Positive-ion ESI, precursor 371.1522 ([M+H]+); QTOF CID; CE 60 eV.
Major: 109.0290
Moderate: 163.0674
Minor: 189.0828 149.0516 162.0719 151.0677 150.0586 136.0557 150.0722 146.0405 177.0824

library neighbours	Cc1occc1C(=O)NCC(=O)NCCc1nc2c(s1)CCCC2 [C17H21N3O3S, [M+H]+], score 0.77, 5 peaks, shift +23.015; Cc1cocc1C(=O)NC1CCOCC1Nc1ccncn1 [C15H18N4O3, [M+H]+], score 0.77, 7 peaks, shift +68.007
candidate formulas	C18H26O6S (-0.2 ppm), C19H19FN4O3 (+2.2 ppm), C17H18F4N4O (+8.8 ppm); 87 CHNOPSFCl formulas within 10 ppm
formula	C19H19FN4O3
precursor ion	C19H20FN4O3+
smiles	Cc1occc1C(=O)NCC(=O)N1CCN(c2cccc(F)c2C#N)CC1
